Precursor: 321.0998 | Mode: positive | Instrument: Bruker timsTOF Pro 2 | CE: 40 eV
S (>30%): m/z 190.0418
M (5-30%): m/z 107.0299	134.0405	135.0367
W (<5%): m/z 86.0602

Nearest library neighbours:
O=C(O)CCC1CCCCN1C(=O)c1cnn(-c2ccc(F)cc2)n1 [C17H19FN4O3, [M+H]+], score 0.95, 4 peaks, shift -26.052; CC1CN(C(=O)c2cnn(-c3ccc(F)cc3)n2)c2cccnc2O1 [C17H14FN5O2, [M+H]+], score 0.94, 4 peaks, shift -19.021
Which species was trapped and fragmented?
[M+H]+
Monoisotopic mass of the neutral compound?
320.0921
Which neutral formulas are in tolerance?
C14H13FN4O4 (+1.4 ppm), C12H21ClF3O2P (+1.7 ppm), C11H13N8O2P (+8.2 ppm); 74 CHNOPSFCl formulas within 10 ppm
Which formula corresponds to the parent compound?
C14H13FN4O4
Formula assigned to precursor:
C14H14FN4O4+
Peak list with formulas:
190.0418 C9H5FN3O+
List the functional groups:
carboxylic acid; amide; benzene ring; morpholine; aryl fluoride
Translate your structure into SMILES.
O=C(O)C1CN(C(=O)c2cnn(-c3ccc(F)cc3)n2)CCO1
